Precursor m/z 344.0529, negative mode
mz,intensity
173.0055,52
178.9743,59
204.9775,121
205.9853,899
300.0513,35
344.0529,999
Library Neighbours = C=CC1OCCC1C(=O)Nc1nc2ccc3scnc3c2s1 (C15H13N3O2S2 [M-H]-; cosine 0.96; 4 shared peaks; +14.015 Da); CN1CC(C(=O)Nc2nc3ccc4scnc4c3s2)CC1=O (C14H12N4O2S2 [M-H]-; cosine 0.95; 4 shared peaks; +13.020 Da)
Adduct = [M-H]-
Neutral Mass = 345.0606
Candidate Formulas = C16H15N3O2S2 (-1.1 ppm), C11H15F4N3OS2 (+2.6 ppm), C10H21Cl2N5S2 (-4.0 ppm); 52 CHNOPSFCl formulas within 5 ppm
Formula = C16H15N3O2S2
Smiles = O=C(Nc1nc2ccc3scnc3c2s1)C1OCC2CCCC21
Instrument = Orbitrap ID-X
Collision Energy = NCE 20/45/60 merged
